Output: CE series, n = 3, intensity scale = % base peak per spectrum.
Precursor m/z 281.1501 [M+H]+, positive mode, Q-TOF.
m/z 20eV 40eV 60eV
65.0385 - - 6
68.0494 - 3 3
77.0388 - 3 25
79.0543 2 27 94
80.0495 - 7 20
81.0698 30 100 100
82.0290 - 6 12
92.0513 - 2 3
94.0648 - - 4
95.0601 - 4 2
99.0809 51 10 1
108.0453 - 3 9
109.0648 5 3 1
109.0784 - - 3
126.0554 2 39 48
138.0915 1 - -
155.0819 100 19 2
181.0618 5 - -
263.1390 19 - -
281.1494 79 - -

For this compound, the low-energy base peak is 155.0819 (C7H11N2O2+) and the high-energy base peak is 81.0698 (C6H9+).
{"formula": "C14H20N2O4", "smiles": "CC1(C)CCC(C(=O)N2CC(c3cc(CO)on3)C2)O1"}
